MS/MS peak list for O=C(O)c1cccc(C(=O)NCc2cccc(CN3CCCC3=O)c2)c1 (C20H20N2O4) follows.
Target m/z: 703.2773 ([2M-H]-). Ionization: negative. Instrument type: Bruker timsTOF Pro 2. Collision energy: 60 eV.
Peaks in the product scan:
307.1456 [100] = C19H19N2O2-, 351.1346 [28] = C20H19N2O4-, 222.0918 [10] = C15H12NO-, 84.0455 [9] = C4H6NO-, 229.0969 [2] = C13H13N2O2-
Ion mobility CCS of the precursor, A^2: 255.0
